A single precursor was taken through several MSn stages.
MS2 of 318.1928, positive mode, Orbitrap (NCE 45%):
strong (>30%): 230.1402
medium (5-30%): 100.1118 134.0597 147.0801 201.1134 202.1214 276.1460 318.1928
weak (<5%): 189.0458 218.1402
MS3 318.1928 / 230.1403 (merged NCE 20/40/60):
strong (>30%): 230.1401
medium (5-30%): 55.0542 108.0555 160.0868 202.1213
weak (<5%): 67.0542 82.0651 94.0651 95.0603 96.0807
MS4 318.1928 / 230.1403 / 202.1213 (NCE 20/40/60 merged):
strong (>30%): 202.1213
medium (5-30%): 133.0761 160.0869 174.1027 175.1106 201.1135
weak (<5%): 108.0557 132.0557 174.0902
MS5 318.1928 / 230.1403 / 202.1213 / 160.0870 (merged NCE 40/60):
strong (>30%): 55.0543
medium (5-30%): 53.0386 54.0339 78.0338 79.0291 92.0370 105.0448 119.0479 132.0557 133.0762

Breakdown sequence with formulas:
C16H24N5O2+, minus C4H8O2 gives C12H16N5+, minus CH2N gives C11H14N4+, minus C2H4N gives C9H10N3+
ADDUCT	[M+H]+
FORMULA	C16H23N5O2
SMILES	CC(C)OCC(=O)Nc1c(-c2cnn(C)c2)nc2n1CCCC2
